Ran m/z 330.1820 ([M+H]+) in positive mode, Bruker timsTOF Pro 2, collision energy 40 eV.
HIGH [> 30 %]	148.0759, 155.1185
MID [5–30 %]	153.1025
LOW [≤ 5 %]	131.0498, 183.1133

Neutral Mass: 329.1739
Candidate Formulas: C12H29Cl2N5O (-0.6 ppm), C18H23N3O3 (+2.4 ppm), C13H24ClN7O (+5.0 ppm), C18H26ClF2N (+7.7 ppm), C23H23NO (-9.8 ppm); 36 CHNOPSFCl formulas within 10 ppm
Formula: C18H23N3O3
Fragments: 183.1133 C9H15N2O2+; 155.1185 C8H15N2O+; 153.1025 C8H13N2O+; 148.0759 C9H10NO+
Rdbe: 9
Smiles: O=C(C1NCCOc2ccccc21)N1CCC2(CCNC2=O)CC1
